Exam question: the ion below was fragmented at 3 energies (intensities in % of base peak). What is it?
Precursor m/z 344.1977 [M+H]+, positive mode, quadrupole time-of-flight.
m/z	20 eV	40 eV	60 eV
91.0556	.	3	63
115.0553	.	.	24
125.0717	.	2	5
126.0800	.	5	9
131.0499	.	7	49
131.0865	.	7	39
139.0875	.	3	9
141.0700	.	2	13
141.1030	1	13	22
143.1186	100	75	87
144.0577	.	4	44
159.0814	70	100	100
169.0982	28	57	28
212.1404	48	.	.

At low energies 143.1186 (C7H15N2O+) dominates the spectrum; 159.0814 (C11H11O+) does so at high energies.
FORMULA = C19H25N3O3
SMILES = c1cccc2c(C)c(C(C)NC(=O)N3CCN4CCOCC4C3)oc12
